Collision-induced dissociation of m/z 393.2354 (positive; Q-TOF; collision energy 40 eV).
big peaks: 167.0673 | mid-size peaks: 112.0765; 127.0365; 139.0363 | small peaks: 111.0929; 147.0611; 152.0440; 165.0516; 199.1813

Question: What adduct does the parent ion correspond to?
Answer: [M+H]+
Question: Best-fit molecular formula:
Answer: C22H30F2N2O2
Question: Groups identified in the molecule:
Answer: amide; benzene ring; piperidine; aryl fluoride
Question: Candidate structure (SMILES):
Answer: CC(C)C(C)NC(=O)C1CCN(C(=O)C2(c3ccc(F)cc3F)CCC2)CC1
